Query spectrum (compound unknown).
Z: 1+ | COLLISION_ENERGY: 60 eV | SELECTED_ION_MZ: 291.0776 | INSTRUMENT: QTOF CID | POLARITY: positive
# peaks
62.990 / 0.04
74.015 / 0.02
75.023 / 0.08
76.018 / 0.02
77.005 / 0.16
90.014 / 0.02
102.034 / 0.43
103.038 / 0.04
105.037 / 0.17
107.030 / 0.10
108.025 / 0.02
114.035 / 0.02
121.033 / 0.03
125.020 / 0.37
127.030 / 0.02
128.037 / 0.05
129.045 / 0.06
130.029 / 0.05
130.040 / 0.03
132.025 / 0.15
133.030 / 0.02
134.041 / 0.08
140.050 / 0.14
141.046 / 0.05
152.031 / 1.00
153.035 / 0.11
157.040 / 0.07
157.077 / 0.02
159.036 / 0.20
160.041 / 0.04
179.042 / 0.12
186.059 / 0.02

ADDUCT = [M+H]+
FORMULA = C12H13F3N2OS
SMILES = CS(=O)CCCNc1ccc(C(F)(F)F)c(C#N)c1
